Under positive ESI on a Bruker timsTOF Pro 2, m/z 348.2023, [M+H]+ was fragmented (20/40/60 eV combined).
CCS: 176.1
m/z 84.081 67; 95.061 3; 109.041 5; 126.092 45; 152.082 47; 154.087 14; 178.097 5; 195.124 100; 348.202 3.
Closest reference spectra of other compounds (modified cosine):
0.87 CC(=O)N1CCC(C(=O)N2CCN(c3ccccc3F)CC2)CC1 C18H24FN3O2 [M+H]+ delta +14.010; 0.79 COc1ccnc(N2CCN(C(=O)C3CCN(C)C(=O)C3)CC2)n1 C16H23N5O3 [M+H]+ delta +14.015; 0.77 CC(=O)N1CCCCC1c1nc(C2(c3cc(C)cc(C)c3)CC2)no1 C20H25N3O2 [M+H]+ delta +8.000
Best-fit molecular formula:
C17H25N5O3
Key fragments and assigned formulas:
195.124 C9H15N4O+, 152.082 C7H10N3O+, 84.081 C5H10N+
Structure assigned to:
N-{2-cyclopropyl-1-[4-(4-methoxypyrimidin-2-yl)piperazin-1-yl]-1-oxopropan-2-yl}acetamide
Suggested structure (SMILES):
COc1ccnc(N2CCN(C(=O)C(C)(NC(C)=O)C3CC3)CC2)n1
